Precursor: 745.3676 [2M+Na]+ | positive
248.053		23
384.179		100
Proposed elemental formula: C20H27NO5. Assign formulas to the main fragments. 384.179 C20H27NNaO5+; 248.053 C10H11NNaO5+. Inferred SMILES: COc1cc(C(=O)OC2CC3CC(C2C)C3(C)C)ccc1OCC(N)=O. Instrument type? Bruker timsTOF Pro 2. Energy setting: 20/40/60 eV combined. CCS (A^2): 284.2.
